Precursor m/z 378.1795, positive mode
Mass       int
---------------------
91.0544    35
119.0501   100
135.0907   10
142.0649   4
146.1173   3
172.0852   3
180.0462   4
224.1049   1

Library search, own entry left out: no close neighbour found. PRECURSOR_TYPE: [M+Na]+. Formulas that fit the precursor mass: C14H31Cl2N5O (-0.8 ppm), C20H25N3O3 (+1.9 ppm), C10H23F2N9O3 (+3.1 ppm), C13H30FN5OS2 (+7.6 ppm); 43 CHNOPSFCl formulas within 10 ppm. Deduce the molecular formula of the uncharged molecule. C20H25N3O3. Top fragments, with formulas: 142.0649 C10H8N+, 135.0907 C8H11N2+, 119.0501 C8H7O+, 91.0544 C7H7+. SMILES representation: Cc1ccc(C(=O)N2CCCCC2c2nnc(C3CCOCC3)o2)cc1. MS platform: Bruker timsTOF Pro 2. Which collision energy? 60 eV. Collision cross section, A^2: 198.0.
